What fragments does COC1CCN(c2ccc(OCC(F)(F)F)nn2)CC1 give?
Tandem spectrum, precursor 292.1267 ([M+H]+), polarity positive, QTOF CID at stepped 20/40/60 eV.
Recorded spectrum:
79.0297	85
106.0404	35
121.0601	31
122.0355	80
148.0512	28
149.0586	28
177.0899	23
179.0431	21
206.0540	740
218.0541	24
232.0694	274
260.1008	482
292.1274	999
Ion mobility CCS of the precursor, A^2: 164.8
